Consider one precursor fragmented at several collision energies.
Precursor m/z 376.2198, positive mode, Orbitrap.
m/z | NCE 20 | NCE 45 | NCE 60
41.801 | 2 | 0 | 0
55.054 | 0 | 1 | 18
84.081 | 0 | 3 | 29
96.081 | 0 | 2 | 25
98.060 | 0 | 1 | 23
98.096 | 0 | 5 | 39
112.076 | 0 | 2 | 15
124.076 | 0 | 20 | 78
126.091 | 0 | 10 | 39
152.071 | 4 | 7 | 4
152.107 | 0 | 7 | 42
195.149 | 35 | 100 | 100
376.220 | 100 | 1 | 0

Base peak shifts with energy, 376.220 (C18H29F3N3O2+) first, then 195.149 (C11H19N2O+) at the top of the ramp.
Q: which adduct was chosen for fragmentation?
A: [M+H]+
Q: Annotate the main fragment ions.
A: 195.149 C11H19N2O+, 152.107 C9H14NO+, 126.091 C7H12NO+, 124.076 C7H10NO+, 112.076 C6H10NO+, 98.096 C6H12N+, 98.060 C5H8NO+, 96.081 C6H10N+
Q: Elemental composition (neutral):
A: C18H28F3N3O2
Q: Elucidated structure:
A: O=C(NCC1CC1)C1CCCN(CC(=O)N2CCCC(C(F)(F)F)C2)C1
